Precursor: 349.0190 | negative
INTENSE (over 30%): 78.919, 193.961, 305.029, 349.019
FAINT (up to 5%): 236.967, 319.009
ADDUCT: [M-H]-
FORMULA: C15H15BrN2O3
FRAGMENTS: 305.029 C14H14BrN2O-, 193.961 C8H5BrN-, 78.919 Br-
DIAGNOSTIC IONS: 78.919 = bromide
RDBE: 9
SMILES: CC1(C(=O)O)CCN(C(=O)c2[nH]c3ccccc3c2Br)C1
NAME: 1-(3-bromo-1H-indole-2-carbonyl)-3-methylpyrrolidine-3-carboxylic acid
INSTRUMENT: Bruker timsTOF Pro 2
COLLISION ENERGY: stepped 20/40/60 eV
CCS: 246.7
